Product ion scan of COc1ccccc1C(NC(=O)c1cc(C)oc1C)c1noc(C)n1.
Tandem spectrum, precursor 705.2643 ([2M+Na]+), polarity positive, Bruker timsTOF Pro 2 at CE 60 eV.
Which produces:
123.0445 | 100 = C7H7O2+; 258.1131 | 9 = C15H16NO3+; 280.0946 | 10 = C15H15NNaO3+; 364.1274 | 35 = C18H19N3NaO4+
